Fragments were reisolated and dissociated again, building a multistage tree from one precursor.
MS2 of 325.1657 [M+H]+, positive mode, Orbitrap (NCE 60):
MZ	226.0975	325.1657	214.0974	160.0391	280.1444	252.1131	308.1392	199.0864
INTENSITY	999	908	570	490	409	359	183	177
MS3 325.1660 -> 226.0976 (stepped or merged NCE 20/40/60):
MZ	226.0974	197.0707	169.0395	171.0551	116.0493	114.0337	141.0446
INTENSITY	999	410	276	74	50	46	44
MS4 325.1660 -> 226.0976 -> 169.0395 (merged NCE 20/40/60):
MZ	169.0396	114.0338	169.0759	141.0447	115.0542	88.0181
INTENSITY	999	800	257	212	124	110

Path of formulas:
C18H21N4O2+ -(C5H9NO)-> C13H12N3O+ -(C3H7N)-> C10H5N2O+
formula: C18H20N4O2
smiles: CCc1nc(N2CCC(C(N)=O)CC2)c2oc3ccccc3c2n1
